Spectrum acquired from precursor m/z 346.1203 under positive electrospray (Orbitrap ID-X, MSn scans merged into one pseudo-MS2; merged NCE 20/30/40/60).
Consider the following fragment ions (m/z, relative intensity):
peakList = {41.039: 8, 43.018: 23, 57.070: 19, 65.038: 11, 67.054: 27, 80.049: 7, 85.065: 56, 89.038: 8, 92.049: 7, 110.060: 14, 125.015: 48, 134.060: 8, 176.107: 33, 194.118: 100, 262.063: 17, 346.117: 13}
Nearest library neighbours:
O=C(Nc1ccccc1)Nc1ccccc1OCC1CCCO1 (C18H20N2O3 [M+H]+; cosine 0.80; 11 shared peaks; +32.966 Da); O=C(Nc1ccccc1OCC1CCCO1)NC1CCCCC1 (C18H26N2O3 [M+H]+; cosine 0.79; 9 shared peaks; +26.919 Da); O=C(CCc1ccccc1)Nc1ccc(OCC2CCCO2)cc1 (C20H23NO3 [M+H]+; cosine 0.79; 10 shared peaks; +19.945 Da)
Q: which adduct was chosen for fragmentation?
[M+H]+
Formulas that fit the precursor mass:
C19H20ClNO3 (-0.4 ppm), C10H22ClFN5O3P (-0.7 ppm), C15H21FNO5P (-3.2 ppm), C9H20FN5O6S (+3.5 ppm); 37 CHNOPSFCl formulas within 5 ppm
Which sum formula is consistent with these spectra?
C19H20ClNO3
What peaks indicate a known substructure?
125.015 = chlorobenzyl; 57.070 = butyl cation
Any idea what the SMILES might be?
C(Oc1ccccc1NC(=O)Cc1ccc(Cl)cc1)C1CCCO1
